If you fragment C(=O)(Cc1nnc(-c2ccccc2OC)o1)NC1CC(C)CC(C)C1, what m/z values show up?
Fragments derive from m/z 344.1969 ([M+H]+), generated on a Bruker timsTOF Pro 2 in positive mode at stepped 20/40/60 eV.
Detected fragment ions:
69.070 [5] (C5H9+) / 77.039 [15] (C6H5+) / 79.054 [2] (C6H7+) / 92.026 [3] (C4H2N3+) / 105.034 [11] (C7H5O+) / 133.053 [5] / 135.045 [59] / 146.060 [4] / 148.076 [3] / 174.056 [2] (C10H8NO2+) / 175.052 [3] (C9H7N2O2+) / 189.066 [3] (C10H9N2O2+) / 191.082 [6] (C10H11N2O2+) / 217.061 [19] (C11H9N2O3+) / 234.088 [30] (C11H12N3O3+) / 344.198 [100] (C19H26N3O3+)
